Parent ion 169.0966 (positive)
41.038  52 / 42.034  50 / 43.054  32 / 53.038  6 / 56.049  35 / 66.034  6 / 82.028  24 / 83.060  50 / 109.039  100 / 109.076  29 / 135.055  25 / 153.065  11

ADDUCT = [M+H]+
FORMULA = C8H12N2O2
GROUPS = carboxylic acid; pyrazole
SMILES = CC(C)c1nn(C)cc1C(=O)O
INSTRUMENT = Orbitrap ID-X
COLLISION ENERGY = 60% (normalized)
